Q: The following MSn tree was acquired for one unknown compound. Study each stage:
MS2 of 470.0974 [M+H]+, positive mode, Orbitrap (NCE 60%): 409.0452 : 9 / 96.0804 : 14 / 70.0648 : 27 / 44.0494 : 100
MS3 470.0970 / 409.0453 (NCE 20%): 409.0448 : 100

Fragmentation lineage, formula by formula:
C22H20ClF3NO5+, minus C2H7NO gives C20H13ClF3O4+
Which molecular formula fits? C22H19ClF3NO5. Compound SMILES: CN1CCC(c2c(O)cc(O)c3c(=O)cc(-c4ccc(C(F)(F)F)cc4Cl)oc23)C1CO. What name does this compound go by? Voruciclib.
